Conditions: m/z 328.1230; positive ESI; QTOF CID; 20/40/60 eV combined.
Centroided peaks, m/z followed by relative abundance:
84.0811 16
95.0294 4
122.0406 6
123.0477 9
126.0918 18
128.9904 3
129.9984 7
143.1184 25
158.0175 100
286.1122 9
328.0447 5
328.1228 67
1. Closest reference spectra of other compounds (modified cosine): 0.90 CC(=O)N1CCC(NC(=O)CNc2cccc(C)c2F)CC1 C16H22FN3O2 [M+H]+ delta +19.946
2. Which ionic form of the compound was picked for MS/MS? [M+H]+
3. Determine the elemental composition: C15H19ClFN3O2
4. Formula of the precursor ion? C15H20ClFN3O2+
5. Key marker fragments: 84.0811 = tetrahydropyridinium (piperidine type)
6. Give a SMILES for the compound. O=C(C)N1CCC(NC(=O)CNc2ccc(Cl)c(F)c2)CC1
